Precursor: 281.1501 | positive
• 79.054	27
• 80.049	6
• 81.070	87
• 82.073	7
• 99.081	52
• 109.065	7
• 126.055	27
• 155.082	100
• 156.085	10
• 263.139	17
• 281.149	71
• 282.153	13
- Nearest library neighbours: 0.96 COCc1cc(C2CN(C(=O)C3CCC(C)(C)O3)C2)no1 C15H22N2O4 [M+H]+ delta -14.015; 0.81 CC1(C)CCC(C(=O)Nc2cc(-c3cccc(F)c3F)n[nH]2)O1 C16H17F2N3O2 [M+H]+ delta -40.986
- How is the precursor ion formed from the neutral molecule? [M+H]+
- Which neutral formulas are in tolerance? C14H20N2O4 (+1.8 ppm), C9H21ClN6O2 (+4.9 ppm), C14H23ClF2O (+8.1 ppm); 18 CHNOPSFCl formulas within 10 ppm
- Provide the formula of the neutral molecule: C14H20N2O4
- Total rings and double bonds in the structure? 6
- Annotated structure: CC1(C)CCC(C(=O)N2CC(c3cc(CO)on3)C2)O1
- MS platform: Bruker timsTOF Pro 2
- CE: stepped 20/40/60 eV
- CCS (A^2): 168.2
